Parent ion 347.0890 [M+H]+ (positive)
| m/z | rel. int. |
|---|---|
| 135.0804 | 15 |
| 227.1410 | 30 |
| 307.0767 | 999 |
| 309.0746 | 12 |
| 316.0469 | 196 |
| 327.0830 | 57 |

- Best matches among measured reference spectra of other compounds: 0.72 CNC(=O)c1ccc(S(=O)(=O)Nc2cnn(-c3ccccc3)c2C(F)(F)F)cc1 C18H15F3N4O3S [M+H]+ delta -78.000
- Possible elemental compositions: C14H14ClF3N4O (+2.6 ppm), C10H21ClFN4O2PS (+6.3 ppm), C15H7FN10 (-6.3 ppm), C10H18F3N4O2PS (-6.6 ppm); 110 CHNOPSFCl formulas within 10 ppm
- Top-ranked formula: C14H14ClF3N4O
- Which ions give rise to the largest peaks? 327.0830 C14H14ClF2N4O+; 316.0469 C13H10ClF3N3O+; 307.0767 C14H13ClFN4O+
- Observed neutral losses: FH (hydrogen fluoride) to 327.0830; CH5N (methylamine) to 316.0469
- Detected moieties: amide, aniline nitrogen, benzene ring, pyrazole, trifluoromethyl, aryl chloride
- SMILES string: O=C(NC)c1ccc(Cl)c(NCc2cc(C(F)(F)F)nn2C)c1
- Instrument: Bruker timsTOF Pro 2
- Collision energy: 20 eV
- CCS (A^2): 190.4
